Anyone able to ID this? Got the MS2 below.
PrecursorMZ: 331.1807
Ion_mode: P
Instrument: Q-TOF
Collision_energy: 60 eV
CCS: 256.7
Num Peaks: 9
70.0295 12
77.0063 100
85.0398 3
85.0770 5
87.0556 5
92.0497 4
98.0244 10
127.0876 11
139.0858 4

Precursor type [M+H]+; M(neutral) = 331.1807 - 1.0073 = 330.1734 Da.
For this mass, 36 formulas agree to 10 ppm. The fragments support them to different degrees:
C9H21F3N8O2 -1.6 ppm, 91%
C12H20F2N8O +1.8 ppm, 93%
C14H26N4O3S +2.6 ppm, 100%
C16H24F2N2O3 -6.3 ppm, 100%
C19H26N2OS -9.6 ppm, 93%
C16H24F2N2O3 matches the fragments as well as C14H26N4O3S; still, the formula is C14H26N4O3S (+2.6 ppm, RDBE 4).
Fragments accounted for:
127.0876 C6H11N2O+, loss of C8H16N2O2S
87.0556 C3H7N2O+, loss of C11H20N2O2S
85.0770 C4H9N2+, loss of C10H18N2O3S
77.0063 C2H5OS+, loss of C12H22N4O2
70.0295 C3H4NO+, loss of C11H23N3O2S
Bond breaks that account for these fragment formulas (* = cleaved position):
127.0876 *Cc1nc(C(C)C)no1
77.0063 *CCS(*)=O
What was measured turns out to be CC(C)c1noc(CCNC(=O)NCCS(=O)C(C)(C)C)n1, i.e. C14H26N4O3S.
